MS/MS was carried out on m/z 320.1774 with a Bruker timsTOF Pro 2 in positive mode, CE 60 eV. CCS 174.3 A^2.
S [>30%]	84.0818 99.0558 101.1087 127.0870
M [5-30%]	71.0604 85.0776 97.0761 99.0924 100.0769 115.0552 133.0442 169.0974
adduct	[M+H]+
formula	C17H22FN3O2
name	4-acetyl-N-[2-(3-fluorophenyl)cyclopropyl]-1,4-diazepane-1-carboxamide
smiles	CC(=O)N1CCCN(C(=O)NC2CC2c2cccc(F)c2)CC1
